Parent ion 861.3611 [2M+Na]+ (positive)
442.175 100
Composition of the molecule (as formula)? C21H26FN3O5. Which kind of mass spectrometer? Bruker timsTOF Pro 2. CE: 20/40/60 eV combined. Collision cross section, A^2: 286.6.
